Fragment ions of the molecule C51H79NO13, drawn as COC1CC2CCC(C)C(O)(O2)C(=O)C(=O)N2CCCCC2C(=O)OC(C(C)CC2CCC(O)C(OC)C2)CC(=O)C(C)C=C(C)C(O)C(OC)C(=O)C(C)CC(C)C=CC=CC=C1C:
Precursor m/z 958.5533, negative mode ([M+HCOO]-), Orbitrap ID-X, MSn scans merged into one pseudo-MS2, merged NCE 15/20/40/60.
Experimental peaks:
• 69.0342 — 278
• 97.0655 — 81
• 101.0604 — 265
• 147.1177 — 107
• 167.0585 — 999
• 168.0662 — 308
• 225.1493 — 82
• 261.1846 — 304
• 321.2053 — 317
• 546.3406 — 96
• 590.3312 — 271
• 912.5438 — 533
